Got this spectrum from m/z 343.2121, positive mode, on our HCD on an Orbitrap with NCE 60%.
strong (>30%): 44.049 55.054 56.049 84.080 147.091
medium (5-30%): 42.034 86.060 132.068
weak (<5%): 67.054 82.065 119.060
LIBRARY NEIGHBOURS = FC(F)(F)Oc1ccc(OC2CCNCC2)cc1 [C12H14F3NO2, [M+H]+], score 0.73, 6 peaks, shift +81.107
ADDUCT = [M+H]+
NEUTRAL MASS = 342.2056
FORMULA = C19H26N4O2
FRAGMENTS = 147.091 C9H11N2+; 132.068 C8H8N2+; 86.060 C4H8NO+; 84.080 C5H10N+; 56.049 C3H6N+; 55.054 C4H7+; 44.049 C2H6N+; 42.034 C2H4N+
GROUPS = amide, benzene ring, piperidine, imidazole
SMILES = CCc1nc2ccccc2n1C1CCN(C(=O)C(C)NC(C)=O)CC1
